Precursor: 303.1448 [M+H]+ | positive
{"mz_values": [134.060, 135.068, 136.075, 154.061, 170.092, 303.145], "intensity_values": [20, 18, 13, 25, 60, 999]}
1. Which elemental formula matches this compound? C15H18N4O3
2. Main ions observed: 170.092 C7H12N3O2+
3. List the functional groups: methoxy; benzene ring; pyrimidine
4. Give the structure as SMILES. c1cc(C=NN(CC)c2cc(=O)n(C)c(=O)[nH]2)ccc1OC
5. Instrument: Orbitrap ID-X
6. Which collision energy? NCE 20%
